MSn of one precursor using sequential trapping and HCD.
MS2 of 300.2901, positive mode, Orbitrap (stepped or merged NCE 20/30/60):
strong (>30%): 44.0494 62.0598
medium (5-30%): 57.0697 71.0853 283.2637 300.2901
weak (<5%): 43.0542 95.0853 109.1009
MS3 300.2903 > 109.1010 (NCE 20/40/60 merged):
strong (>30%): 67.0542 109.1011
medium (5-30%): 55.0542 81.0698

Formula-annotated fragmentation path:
C18H38NO2+ -(C10H25NO2)-> C8H13+
adduct: [M+H]+
formula: C18H37NO2
class: Organic acids and derivatives > Carboximidic acids and derivatives > Carboximidic acids
name: Palmitoylethanolamide
smiles: CCCCCCCCCCCCCCCC(=O)NCCO
